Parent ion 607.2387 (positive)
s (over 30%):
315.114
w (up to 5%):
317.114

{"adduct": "[2M+Na]+", "formula": "C15H20N2O2S", "precursor_ion": "C30H40N4NaO4S2+", "instrument": "Bruker timsTOF Pro 2", "collision_energy": "40 eV", "ccs": "243.6"}
